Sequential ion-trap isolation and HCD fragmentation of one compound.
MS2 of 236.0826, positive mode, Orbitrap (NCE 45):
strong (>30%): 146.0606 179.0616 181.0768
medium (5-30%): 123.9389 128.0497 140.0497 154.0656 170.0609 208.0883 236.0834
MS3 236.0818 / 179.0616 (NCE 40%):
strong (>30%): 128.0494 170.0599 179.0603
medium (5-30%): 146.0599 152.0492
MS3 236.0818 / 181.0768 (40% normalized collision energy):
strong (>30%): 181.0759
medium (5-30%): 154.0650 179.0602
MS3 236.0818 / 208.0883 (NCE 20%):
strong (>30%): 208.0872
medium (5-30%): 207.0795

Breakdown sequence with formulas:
C14H10N3O+, minus C2H3NO gives C12H7N2+
C14H10N3O+, minus C2HNO gives C12H9N2+
C14H10N3O+, minus CO gives C13H10N3+
1. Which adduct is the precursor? [M+H-H2O]+
2. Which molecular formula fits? C14H11N3O2
3. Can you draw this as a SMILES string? Cn1nc(C(=O)O)c2c(-c3ccccc3)ccnc21
4. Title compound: 1-methyl-4-phenyl-1H-pyrazolo[3,4-b]pyridine-3-carboxylic acid
